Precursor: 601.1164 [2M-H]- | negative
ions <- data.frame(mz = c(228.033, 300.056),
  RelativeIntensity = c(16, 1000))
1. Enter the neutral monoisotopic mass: 301.0620
2. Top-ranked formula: C12H15NO6S
3. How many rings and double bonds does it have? 6
4. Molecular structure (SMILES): O=C(O)CCNS(=O)(=O)c1ccc2c(c1)OCCCO2
5. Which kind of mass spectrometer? Bruker timsTOF Pro 2
6. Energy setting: 20 eV
7. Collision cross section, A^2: 218.4
